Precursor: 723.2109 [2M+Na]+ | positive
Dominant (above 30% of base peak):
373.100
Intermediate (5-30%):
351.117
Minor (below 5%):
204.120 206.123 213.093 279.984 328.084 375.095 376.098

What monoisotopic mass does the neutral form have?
350.1100
Give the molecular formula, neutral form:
C17H19FN2O3S
Instrument:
Bruker timsTOF Pro 2
Energy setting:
stepped 20/40/60 eV
Collision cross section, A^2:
247.4
